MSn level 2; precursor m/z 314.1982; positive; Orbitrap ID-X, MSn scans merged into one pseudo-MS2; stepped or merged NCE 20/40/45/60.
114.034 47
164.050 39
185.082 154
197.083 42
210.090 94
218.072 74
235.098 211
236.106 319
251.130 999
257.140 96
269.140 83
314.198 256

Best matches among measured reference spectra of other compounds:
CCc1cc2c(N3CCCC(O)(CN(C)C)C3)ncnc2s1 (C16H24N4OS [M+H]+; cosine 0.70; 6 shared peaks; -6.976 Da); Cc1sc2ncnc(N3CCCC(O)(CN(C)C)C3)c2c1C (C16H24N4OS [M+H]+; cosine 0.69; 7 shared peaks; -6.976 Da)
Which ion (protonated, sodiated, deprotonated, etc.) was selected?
[M+H]+
What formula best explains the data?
C17H23N5O
Peak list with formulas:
251.130 C15H15N4+, 235.098 C14H11N4+, 185.082 C10H9N4+
What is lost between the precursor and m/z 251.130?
C2H9NO
Molecule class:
Imidazoquinolines
Name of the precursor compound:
Gardiquimod
Predicted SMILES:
CCNCc1nc2c(N)nc3ccccc3c2n1CC(C)(C)O
